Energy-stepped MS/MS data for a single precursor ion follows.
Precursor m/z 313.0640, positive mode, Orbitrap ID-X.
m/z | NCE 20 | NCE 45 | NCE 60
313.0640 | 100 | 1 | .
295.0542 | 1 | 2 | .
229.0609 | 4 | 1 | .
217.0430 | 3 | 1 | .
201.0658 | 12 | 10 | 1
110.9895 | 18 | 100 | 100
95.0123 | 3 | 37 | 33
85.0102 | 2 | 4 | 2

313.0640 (C16H13N2O3S+) rules the low-energy spectrum, and 110.9895 (C5H3OS+) rules the high-energy one.
Determine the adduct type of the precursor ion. [M+H]+. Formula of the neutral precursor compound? C16H12N2O3S. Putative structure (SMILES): O=C(Nc1ccc(NC(=O)c2cccs2)cc1)c1ccco1.
